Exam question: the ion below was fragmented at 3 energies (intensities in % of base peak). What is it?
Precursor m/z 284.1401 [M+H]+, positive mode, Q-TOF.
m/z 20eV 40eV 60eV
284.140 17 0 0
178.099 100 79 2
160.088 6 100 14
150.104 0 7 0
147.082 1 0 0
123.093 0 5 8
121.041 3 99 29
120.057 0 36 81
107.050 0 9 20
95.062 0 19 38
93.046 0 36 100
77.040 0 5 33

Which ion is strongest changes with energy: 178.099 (C9H12N3O+) at the low end, 93.046 (C5H5N2+) at the high end.
Q: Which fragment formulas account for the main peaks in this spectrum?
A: 178.099 C9H12N3O+, 160.088 C9H10N3+, 121.041 C6H5N2O+, 120.057 C6H6N3+, 107.050 C7H7O+, 95.062 C5H7N2+, 93.046 C5H5N2+, 77.040 C6H5+
Q: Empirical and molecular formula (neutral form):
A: C16H17N3O2
Q: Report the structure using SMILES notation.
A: c1cccc2c1OC(C)CN(C(=O)c1ccc(C)nn1)C2
